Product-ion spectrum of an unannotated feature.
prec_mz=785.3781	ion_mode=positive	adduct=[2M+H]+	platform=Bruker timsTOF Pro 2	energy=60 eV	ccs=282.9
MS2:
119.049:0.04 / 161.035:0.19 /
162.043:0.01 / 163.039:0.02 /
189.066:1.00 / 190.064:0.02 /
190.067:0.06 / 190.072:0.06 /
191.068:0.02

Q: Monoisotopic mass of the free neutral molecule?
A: 392.1848
Q: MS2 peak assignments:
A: 189.066 C10H9N2O2+; 161.035 C8H5N2O2+; 119.049 C8H7O+
Q: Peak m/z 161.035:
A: C8H5N2O2+
Q: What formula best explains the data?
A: C22H24N4O3
Q: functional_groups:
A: amide, benzene ring, piperazine, imidazole
Q: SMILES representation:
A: CCOc1nc2cc(C(=O)N3CCN(C(=O)c4ccc(C)cc4)CC3)ccc2[nH]1
Q: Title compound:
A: 2-ethoxy-5-[4-(4-methylbenzoyl)piperazine-1-carbonyl]-1H-1,3-benzodiazole
